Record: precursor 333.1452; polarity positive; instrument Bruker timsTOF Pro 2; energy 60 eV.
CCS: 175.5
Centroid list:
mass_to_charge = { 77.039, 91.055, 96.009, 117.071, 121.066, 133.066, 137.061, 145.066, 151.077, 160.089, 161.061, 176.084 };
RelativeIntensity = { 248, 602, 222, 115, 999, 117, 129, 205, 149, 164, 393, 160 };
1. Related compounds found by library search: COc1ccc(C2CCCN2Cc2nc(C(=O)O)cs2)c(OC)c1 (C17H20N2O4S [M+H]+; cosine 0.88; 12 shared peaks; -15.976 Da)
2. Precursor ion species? [M+H]+
3. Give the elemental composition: C17H20N2O5
4. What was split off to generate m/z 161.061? C7H12N2O3
5. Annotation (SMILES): COc1ccc(OC)c(C2CCCN2Cc2nc(C(=O)O)co2)c1
